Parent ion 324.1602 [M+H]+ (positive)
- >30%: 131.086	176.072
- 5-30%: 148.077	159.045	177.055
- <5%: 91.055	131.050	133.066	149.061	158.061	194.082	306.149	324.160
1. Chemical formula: C20H21NO3
2. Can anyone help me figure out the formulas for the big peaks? 194.082 C10H12NO3+, 177.055 C10H9O3+, 176.072 C10H10NO2+, 159.045 C10H7O2+, 148.077 C9H10NO+, 131.086 C10H11+
3. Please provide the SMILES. CC1Cc2ccccc2C1NC(=O)CCc1ccccc1C(=O)O
4. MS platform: Bruker timsTOF Pro 2
5. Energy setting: 20 eV
6. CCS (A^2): 178.5
